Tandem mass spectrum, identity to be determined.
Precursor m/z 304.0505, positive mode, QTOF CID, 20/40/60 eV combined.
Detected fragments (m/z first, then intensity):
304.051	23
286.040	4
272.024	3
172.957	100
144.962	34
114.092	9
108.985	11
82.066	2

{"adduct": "[M+H]+", "neutral_losses": "H2O (water) to 286.040", "formula": "C13H15Cl2NO3", "smiles": "C1(OC)CC(CO)N(C(=O)c2ccc(Cl)cc2Cl)C1"}
